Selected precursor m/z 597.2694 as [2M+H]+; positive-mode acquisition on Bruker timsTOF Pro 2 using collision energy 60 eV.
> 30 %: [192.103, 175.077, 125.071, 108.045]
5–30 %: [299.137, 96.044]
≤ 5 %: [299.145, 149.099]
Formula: C17H18N2O3
Fragments: 192.103 C11H14NO2+, 175.077 C11H11O2+, 108.045 C6H6NO+
Name: 1-hydroxy-N-[(6-hydroxypyridin-3-yl)methyl]-5,6,7,8-tetrahydronaphthalene-2-carboxamide
Smiles: O=C(NCc1ccc(O)nc1)c1ccc2c(c1O)CCCC2
